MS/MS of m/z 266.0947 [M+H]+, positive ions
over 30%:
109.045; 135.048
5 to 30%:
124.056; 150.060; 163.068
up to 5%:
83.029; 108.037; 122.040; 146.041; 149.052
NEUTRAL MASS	265.0863
FORMULA	C12H12FN3O3
PRECURSOR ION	C12H13FN3O3+
FRAGMENTS	163.068 C9H8FN2+; 150.060 C8H7FN2+; 109.045 C7H6F+; 108.037 C7H5F+
DIAGNOSTIC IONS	109.045 = fluorobenzyl
SMILES	CNC(=O)Cn1c(Cc2ccc(F)cc2)noc1=O
INSTRUMENT	Bruker timsTOF Pro 2
COLLISION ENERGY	40 eV
